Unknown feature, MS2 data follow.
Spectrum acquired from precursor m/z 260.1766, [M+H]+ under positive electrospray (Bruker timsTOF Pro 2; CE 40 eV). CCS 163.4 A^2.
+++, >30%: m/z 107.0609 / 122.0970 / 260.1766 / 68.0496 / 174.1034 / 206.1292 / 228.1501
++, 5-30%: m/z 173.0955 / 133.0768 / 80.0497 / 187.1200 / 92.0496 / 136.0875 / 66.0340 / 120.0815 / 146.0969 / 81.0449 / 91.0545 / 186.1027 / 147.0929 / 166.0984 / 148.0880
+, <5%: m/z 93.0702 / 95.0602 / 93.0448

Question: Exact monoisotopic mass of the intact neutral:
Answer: 259.1685
Question: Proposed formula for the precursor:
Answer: C15H22N3O+
Question: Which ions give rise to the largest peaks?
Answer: 228.1501 C14H18N3+; 206.1292 C11H16N3O+; 174.1034 C10H12N3+; 133.0768 C8H9N2+; 122.0970 C8H12N+; 107.0609 C6H7N2+; 80.0497 C5H6N+; 68.0496 C4H6N+
Question: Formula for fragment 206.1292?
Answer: C11H16N3O+
Question: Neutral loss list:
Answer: CH4O (methanol) to 228.1501
Question: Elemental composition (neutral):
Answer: C15H21N3O
Question: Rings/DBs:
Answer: 7
Question: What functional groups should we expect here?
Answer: methoxy, aniline nitrogen, pyrrolidine, pyrimidine
Question: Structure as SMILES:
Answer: COCc1nc(C)cc(N2CC3CC=CCC3C2)n1
